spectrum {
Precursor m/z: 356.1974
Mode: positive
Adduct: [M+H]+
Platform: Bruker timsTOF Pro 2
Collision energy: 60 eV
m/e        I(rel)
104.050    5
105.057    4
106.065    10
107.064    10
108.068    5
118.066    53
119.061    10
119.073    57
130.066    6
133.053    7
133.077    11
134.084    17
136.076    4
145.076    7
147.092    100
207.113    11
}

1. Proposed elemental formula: C20H25N3O3
2. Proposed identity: N-(2,5-dimethylphenyl)-2-{[4-(2-methoxyacetamido)phenyl]amino}propanamide
3. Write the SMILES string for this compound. COCC(=O)Nc1ccc(NC(C)C(=O)Nc2cc(C)ccc2C)cc1
